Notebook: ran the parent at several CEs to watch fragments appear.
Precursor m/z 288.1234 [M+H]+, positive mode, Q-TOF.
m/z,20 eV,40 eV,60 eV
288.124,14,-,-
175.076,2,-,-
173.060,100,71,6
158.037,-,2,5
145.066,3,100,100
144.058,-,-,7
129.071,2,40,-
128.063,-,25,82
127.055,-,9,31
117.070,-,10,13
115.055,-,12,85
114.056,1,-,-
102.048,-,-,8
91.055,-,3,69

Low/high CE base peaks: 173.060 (C11H9O2+) / 145.066 (C10H9O+).
FORMULA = C16H17NO4
SMILES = Cc1ccc2c(c1)C=C(C(=O)N1CCC(C(=O)O)C1)CO2
